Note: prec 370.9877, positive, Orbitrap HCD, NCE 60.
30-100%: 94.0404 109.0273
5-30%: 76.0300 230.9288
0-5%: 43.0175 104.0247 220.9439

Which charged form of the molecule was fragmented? [M+H]+. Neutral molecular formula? C13H11IN2O3. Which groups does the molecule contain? amide, benzene ring, furan. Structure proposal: Cc1occc1C(=O)NNC(=O)c1ccccc1I.
